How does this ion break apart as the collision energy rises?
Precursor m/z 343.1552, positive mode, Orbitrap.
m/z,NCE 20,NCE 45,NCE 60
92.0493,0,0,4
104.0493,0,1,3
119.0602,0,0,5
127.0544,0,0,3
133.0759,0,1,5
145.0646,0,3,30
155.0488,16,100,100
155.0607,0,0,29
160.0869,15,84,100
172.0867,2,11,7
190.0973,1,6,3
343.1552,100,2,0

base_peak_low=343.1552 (C21H19N4O+); base_peak_high=160.0869 (C9H10N3+)
Adduct: [M+H]+
Fragments: 172.0867 C10H10N3+; 160.0869 C9H10N3+; 155.0607 C10H7N2+; 155.0488 C11H7O+
Formula: C21H18N4O
Smiles: Cc1cc2ncc3c(n2n1)CCN(C(=O)c1cccc2ccccc12)C3
